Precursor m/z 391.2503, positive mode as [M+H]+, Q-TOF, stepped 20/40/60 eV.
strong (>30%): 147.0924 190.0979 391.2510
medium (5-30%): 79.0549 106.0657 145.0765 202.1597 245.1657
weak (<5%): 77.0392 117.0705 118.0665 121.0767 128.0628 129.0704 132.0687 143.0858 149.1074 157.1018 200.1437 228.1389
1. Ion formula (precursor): C24H31N4O+
2. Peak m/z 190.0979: C10H12N3O+
3. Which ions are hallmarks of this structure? 77.0392 = phenyl
4. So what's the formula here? C24H30N4O
5. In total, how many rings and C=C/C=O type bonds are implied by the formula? 12
6. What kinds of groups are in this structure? urea; benzene ring; piperidine; pyrimidine
7. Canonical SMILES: c1ccc2c(c1)CC1(CC2)CCN(C(=O)NC2CCCc3nc(C)ncc32)CC1
